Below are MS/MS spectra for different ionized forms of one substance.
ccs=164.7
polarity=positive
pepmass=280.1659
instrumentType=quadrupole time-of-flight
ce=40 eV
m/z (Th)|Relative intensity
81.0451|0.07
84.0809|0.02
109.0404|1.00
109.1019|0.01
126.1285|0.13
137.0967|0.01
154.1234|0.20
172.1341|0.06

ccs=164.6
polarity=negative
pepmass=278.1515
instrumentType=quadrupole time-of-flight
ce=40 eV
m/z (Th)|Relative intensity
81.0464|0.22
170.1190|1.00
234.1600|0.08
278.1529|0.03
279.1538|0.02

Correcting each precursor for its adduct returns 279.1586 from 280.1659 as [M+H]+; 279.1588 from 278.1515 as [M-H]-.
{"formula": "C14H21N3O3", "fragments": "from the [M-H]- precursor, 234.1600 C13H20N3O-; 170.1190 C9H16NO2-; 81.0464 C4H5N2-", "smiles": "Cc1nc(C(=O)N2CCCC(C(C)(C)C(=O)O)C2)c[nH]1", "name": "2-methyl-2-[1-(2-methyl-1H-imidazole-4-carbonyl)piperidin-3-yl]propanoic acid"}
